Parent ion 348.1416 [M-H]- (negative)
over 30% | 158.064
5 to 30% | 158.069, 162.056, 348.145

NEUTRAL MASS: 349.1494
FORMULA: C14H27N3O3S2
RDBE: 3
SMILES: CC1CCCN(S(=O)(=O)N2CSCC2C(=O)NC(C)(C)C)C1
INSTRUMENT: Bruker timsTOF Pro 2
COLLISION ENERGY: 20/40 eV combined
CCS: 176.4
